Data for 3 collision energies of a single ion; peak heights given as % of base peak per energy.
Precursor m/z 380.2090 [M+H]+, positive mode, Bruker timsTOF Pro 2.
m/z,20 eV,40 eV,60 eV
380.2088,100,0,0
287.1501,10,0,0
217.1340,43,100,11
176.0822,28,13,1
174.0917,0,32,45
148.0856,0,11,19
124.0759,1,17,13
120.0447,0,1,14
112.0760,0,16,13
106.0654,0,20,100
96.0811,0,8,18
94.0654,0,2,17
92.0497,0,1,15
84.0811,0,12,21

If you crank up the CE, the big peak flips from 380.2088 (C21H26N5O2+) to 106.0654 (C7H8N+).
MS2 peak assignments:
176.0822 C9H10N3O+; 174.0917 C11H12NO+; 148.0856 C8H10N3+; 124.0759 C7H10NO+; 120.0447 C7H6NO+; 112.0760 C6H10NO+; 106.0654 C7H8N+; 96.0811 C6H10N+
Give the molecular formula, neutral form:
C21H25N5O2
Give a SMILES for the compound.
Cc1c(-c2cc(CN3CCCC(C(=O)Nc4ccccc4)C3)on2)cnn1C
